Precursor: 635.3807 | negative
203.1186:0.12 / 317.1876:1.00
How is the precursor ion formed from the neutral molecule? [2M-H]-. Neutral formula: C18H26N2O3. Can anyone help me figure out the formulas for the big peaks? 317.1876 C18H25N2O3-, 203.1186 C12H15N2O-. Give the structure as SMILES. CCC(C)(C)N1CCN(C(=O)Cc2cccc(C(=O)O)c2)CC1. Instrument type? Bruker timsTOF Pro 2. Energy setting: stepped 20/40/60 eV. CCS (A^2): 249.9.
